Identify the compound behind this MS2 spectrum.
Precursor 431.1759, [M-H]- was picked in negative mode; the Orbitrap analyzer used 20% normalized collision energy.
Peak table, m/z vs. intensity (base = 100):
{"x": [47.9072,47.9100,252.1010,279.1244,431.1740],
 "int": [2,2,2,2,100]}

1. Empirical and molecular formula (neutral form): C21H28N4O4S
2. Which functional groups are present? sulfone; methoxy; benzene ring; pyridine; pyrazole
3. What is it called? RIP2 kinase inhibitor 2
4. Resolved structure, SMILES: COCCOc1cc2nccc(Nc3n[nH]c(C)c3C)c2cc1S(=O)(=O)C(C)(C)C
